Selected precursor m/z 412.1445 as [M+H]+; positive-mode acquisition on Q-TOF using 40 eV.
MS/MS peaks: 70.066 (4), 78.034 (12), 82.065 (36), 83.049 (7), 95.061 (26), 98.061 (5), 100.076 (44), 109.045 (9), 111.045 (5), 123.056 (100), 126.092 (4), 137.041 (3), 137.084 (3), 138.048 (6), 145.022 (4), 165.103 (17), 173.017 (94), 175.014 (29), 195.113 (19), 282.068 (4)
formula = C19H23ClFN3O4
smiles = CC(C)c1noc(C2(NC(=O)C(C)Oc3ccc(F)cc3Cl)CCOCC2)n1
